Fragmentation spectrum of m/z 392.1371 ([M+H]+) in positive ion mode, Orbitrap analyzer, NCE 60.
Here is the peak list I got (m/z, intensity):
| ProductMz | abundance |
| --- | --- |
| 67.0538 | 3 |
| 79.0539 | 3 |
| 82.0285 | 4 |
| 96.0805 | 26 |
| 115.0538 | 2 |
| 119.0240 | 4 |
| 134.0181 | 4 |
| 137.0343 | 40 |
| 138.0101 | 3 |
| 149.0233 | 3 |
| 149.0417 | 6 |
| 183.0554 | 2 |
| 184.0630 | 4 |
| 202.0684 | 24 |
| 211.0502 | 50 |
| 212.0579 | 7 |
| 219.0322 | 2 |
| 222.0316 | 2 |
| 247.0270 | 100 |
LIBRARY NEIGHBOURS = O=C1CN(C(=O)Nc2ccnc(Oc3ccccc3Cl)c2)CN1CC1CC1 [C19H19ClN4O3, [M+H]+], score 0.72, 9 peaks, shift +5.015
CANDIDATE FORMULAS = C19H22ClN3O4 (-0.2 ppm), C11H24Cl2FN7O3 (-0.9 ppm), C18H14FN9O (-1.8 ppm), C13H23ClN7O3P (+2.5 ppm); 61 CHNOPSFCl formulas within 5 ppm
FORMULA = C19H22ClN3O4
PRECURSOR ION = C19H23ClN3O4+
RDBE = 10
SMILES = COCC1(O)CCN(C(=O)Nc2ccnc(Oc3ccccc3Cl)c2)CC1
